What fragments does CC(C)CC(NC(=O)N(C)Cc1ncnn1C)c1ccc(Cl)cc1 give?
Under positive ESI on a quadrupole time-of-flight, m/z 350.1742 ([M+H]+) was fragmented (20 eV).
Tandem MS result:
84.0562   0.247
125.0157   0.076
127.0985   1.000
